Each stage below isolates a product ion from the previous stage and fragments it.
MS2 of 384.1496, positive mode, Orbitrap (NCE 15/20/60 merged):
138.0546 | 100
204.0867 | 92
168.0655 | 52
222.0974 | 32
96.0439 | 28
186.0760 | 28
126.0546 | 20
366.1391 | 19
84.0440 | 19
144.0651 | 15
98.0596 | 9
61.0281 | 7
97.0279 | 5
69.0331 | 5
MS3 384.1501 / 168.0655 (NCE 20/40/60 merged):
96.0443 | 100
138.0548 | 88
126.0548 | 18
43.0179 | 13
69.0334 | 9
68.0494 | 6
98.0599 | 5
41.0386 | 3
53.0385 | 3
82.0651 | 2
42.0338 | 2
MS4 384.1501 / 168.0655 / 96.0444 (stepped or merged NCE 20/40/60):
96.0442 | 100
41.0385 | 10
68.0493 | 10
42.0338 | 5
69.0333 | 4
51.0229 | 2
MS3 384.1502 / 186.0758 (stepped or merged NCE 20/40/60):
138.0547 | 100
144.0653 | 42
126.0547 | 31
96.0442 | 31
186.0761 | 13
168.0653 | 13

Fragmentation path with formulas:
C14H26NO11+, minus C6H16O8 gives C8H10NO3+, minus C3H4O2 gives C5H6NO+
C14H26NO11+, minus C6H14O7 gives C8H12NO4+
Q: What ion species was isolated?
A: [M+H]+
Q: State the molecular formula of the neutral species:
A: C14H25NO11
Q: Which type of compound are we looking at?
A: Organic oxygen compounds / Organooxygen compounds
Q: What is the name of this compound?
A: N-acetyllactosamine
Q: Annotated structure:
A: O(C1OC(CO)C(O)C(O)C1O)C1C(CO)OC(O)C(NC(C)=O)C1O
